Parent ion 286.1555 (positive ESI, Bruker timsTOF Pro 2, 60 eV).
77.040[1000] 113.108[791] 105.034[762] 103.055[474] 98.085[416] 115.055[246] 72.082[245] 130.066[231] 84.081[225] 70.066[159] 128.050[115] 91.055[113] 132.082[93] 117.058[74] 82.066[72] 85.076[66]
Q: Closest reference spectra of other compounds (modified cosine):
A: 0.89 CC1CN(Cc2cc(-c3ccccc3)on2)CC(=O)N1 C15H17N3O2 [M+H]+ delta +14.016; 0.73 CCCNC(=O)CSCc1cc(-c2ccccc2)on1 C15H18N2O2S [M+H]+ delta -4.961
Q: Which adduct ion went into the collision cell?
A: [M+H]+
Q: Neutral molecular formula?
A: C16H19N3O2
Q: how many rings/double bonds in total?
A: 9
Q: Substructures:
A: lactam, tertiary amine, benzene ring, piperazine
Q: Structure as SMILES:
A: CC1CN(Cc2cc(-c3ccccc3)on2)CC(=O)N1C
